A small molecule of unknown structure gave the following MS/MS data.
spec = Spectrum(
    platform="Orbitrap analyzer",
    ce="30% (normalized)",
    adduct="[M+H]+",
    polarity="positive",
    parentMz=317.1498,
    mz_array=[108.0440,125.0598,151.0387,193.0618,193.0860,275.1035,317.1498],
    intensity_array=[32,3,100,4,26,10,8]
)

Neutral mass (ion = [M+H]+): 317.1498 - 1.0073 = 316.1425 Da.
Against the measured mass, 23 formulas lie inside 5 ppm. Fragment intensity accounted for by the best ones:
C17H20N2O4 +0.7 ppm, 100%
C15H22F2N2OS +1.4 ppm, 96%
C14H21FN2O5 -2.9 ppm, 100%
Fragment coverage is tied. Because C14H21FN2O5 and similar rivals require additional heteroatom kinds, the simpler C17H20N2O4 is chosen (+0.7 ppm; RDBE 9).
Sub-formulas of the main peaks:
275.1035 C14H15N2O4+, loss of propene (C3H6)
193.0860 C11H13O3+, loss of C6H8N2O
193.0618 C9H9N2O3+, loss of C8H12O
151.0387 C8H7O3+, loss of C9H14N2O
125.0598 C7H9O2+, loss of C10H12N2O2
108.0440 C6H6NO+, loss of C11H15NO3
Cleaved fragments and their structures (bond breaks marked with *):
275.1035 *Oc1ccc(C(=O)NN=Cc2ccc(C)o2)cc1OC
193.0860 *C(=O)c1ccc(OC(C)C)c(OC)c1
193.0618 *C=NNC(=O)c1ccc(O*)c(OC)c1
151.0387 *Oc1ccc(C(*)=O)cc1OC
Assigned: 4-isopropoxy-3-methoxy-N'-[(5-methyl-2-furyl)methylene]benzohydrazide / C17H20N2O4 / CC(C)Oc1ccc(C(=O)NN=Cc2ccc(C)o2)cc1OC
